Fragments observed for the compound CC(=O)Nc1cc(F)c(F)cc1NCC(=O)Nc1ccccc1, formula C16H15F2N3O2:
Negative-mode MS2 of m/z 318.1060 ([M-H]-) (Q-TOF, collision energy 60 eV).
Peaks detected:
big peaks:
153.0273	92.0498
mid-size peaks:
181.0217	113.0161	166.0357
small peaks:
128.0316
